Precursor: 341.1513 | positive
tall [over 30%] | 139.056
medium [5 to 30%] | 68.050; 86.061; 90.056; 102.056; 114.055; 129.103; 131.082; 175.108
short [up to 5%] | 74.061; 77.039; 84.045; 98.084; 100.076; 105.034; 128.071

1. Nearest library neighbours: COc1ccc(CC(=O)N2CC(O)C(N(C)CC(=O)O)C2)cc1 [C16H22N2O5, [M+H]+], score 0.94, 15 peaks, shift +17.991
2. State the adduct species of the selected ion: [M+H]+
3. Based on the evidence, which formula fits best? C16H21FN2O5
4. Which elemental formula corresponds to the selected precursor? C16H22FN2O5+
5. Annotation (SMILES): COc1ccc(CC(=O)N2CC(O)C(N(C)CC(=O)O)C2)cc1F
6. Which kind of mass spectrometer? Bruker timsTOF Pro 2
7. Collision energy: 40 eV
8. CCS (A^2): 177.6
